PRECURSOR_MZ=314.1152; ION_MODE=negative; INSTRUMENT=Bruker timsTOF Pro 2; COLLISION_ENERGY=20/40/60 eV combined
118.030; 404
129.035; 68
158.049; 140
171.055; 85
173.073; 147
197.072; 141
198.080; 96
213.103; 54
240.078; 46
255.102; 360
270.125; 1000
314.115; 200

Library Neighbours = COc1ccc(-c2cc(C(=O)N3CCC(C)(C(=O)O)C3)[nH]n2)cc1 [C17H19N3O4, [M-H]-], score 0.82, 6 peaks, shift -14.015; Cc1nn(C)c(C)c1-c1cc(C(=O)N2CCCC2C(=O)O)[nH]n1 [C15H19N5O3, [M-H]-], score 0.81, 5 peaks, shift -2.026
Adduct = [M-H]-
Neutral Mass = 315.1219
Candidate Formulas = C16H17N3O4 (+1.8 ppm), C17H18FN3S (+6.1 ppm), C11H23F2N3OS2 (-8.2 ppm); 43 CHNOPSFCl formulas within 10 ppm
Formula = C16H17N3O4
Fragments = 270.125 C15H16N3O2-; 240.078 C13H10N3O2-; 173.073 C10H9N2O-; 171.055 C10H7N2O-; 158.049 C9H6N2O-
Smiles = COc1ccc(-c2cc(C(=O)N(CC(=O)O)C3CC3)[nH]n2)cc1
Name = 2-{N-cyclopropyl-1-[3-(4-methoxyphenyl)-1H-pyrazol-5-yl]formamido}acetic acid
